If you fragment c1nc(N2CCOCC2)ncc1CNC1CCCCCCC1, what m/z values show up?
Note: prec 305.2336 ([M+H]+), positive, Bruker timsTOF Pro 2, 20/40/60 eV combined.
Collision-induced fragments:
77.037 (10), 95.059 (8), 126.128 (7, C8H16N+), 151.088 (7), 178.099 (21, C9H12N3O+), 180.114 (100, C9H14N3O+), 305.238 (12, C17H29N4O+)
CCS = 248.4
